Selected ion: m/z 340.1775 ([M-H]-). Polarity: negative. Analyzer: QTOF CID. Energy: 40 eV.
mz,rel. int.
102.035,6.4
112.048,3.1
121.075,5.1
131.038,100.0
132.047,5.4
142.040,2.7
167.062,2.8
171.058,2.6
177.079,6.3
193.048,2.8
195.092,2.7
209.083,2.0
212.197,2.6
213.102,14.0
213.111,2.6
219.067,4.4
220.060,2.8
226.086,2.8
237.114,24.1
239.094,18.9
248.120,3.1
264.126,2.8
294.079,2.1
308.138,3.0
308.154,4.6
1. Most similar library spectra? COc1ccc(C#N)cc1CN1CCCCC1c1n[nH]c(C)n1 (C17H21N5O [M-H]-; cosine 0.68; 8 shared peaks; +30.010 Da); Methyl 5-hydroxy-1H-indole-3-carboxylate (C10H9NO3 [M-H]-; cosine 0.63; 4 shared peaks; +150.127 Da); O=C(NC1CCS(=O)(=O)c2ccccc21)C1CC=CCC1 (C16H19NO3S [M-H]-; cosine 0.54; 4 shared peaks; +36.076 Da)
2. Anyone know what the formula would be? C18H23N5O2
3. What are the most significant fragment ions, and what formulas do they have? 239.094 C13H11N4O-; 213.102 C13H13N2O-; 102.035 C7H4N-
4. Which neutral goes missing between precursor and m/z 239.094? C5H11NO
5. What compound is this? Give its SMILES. c1cc(C#N)cc(CN2CCCCC2c2nc(COC)n[nH]2)c1OC
6. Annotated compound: 4-methoxy-3-({2-[3-(methoxymethyl)-1H-1,2,4-triazol-5-yl]piperidin-1-yl}methyl)benzonitrile
